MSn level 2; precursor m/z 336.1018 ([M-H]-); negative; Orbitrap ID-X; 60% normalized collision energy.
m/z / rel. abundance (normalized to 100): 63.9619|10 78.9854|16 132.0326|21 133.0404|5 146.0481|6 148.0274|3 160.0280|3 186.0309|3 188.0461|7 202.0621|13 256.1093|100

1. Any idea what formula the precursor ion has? C15H18N3O4S-
2. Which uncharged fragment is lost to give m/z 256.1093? CH4O2S
3. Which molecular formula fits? C15H19N3O4S
4. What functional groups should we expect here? amide, sulfone, benzene ring, imidazole
5. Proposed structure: C1CC(S(C)(=O)=O)CCN(C(=O)c2ccc3[nH]c(=O)[nH]c3c2)C1
